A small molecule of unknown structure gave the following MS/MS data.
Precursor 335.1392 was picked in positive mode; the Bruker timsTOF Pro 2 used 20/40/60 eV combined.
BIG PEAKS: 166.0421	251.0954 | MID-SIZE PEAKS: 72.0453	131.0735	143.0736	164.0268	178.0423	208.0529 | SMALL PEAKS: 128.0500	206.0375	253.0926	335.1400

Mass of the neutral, [M+H]+ basis: 335.1392 - 1.0073 = 334.1319 Da
66 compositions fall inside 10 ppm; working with C15H19ClN6O (+3.1 ppm; RDBE 9).
Fragment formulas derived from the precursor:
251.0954 C13H16ClN2O+, loss of C2H4N4
208.0529 C11H11ClNO+, loss of C4H9N5
178.0423 C10H9ClN+, loss of C5H11N5O
166.0421 C9H9ClN+, loss of C6H11N5O
164.0268 C9H7ClN+, loss of C6H13N5O
143.0736 C10H9N+, loss of C5H11ClN5O
131.0735 C9H9N+, loss of C6H11ClN5O
Proposed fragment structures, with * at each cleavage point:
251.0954 *CN1CC(CC(=O)N(C)C)c2cc(Cl)ccc21
178.0423 *CC1CN(C*)c2ccc(Cl)cc21
ID: CN(C)C(=O)CC1CN(Cc2nnnn2C)c2ccc(Cl)cc21  FORMULA: C15H19ClN6O
